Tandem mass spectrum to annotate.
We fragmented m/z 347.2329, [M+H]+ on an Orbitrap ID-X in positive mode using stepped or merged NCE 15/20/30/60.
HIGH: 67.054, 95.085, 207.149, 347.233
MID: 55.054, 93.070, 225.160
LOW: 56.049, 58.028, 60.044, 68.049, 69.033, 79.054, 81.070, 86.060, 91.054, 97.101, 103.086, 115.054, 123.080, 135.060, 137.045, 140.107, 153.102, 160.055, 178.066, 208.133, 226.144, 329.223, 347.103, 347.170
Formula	C20H30N2O3
Smiles	O=C(NC1COCC1NC(=O)C1CCC=CCC1)C1CCC=CCC1
